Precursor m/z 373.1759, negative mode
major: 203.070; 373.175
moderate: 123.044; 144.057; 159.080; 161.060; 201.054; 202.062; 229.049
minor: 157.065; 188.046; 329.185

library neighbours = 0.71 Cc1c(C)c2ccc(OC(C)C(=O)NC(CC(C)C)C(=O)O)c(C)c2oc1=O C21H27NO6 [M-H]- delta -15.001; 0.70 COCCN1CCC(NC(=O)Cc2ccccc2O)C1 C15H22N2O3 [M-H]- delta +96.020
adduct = [M-H]-
formula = C20H26N2O5
smiles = Cc1c(CC(=O)NCCCN2CCOCC2)c(=O)oc2c(C)c(O)ccc12
instrument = Orbitrap ID-X
collision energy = stepped or merged NCE 20/45/60
